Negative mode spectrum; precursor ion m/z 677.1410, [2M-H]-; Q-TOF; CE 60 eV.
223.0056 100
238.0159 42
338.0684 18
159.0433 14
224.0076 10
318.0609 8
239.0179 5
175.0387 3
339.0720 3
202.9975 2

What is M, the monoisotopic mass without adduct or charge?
339.0752
Deduce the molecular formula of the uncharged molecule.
C13H16F3NO4S
